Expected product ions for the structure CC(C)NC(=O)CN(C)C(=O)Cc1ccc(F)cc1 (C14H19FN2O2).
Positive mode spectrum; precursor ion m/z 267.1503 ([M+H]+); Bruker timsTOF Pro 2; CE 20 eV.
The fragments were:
208.0771 100
180.0824 61
131.1184 17
109.0466 8
209.0758 6
Ion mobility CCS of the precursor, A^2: 232.5
